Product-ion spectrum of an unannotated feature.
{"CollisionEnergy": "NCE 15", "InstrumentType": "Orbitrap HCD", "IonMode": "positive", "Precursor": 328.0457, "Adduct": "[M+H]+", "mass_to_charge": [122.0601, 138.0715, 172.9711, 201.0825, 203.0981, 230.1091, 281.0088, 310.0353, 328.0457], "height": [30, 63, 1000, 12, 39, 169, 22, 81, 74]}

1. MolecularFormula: C13H15BrFN3O
2. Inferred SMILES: Cn1ncc(Br)c1CNCC(O)c1ccccc1F
